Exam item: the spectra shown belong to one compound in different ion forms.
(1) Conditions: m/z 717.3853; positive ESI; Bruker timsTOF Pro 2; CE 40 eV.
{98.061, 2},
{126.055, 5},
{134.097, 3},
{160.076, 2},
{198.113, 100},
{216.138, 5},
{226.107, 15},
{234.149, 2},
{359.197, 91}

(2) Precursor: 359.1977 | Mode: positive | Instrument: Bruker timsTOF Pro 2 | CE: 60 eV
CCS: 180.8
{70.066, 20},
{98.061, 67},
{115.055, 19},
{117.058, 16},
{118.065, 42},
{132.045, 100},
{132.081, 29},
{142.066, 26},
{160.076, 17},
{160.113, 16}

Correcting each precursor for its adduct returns 358.1890 from 717.3853 as [2M+H]+; 358.1904 from 359.1977 as [M+H]+.
Formula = C20H26N2O4
Fragments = from the [M+H]+ precursor, 142.066 C10H8N+, 132.081 C9H10N+, 132.045 C8H6NO+, 118.065 C8H8N+, 98.061 C5H8NO+
Smiles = CC(C)C(OC(=O)C1CCC(=O)NC1)C(=O)N1CCCc2ccccc21
